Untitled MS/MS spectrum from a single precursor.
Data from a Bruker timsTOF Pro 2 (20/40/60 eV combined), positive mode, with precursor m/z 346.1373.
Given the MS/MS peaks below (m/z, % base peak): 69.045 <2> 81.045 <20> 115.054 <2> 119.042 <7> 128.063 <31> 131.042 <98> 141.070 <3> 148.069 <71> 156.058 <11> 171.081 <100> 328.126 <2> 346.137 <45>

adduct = [M+H]+
precursor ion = C18H18F2N3O2+
fragments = 148.069 C5H8F2N3+, 141.070 C11H9+, 131.042 C5H5F2N2+, 119.042 C4H5F2N2+, 81.045 C4H5N2+
formula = C18H17F2N3O2
rdbe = 11
smiles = COc1ccc2cccc(CC(=O)NCc3nccn3C(F)F)c2c1
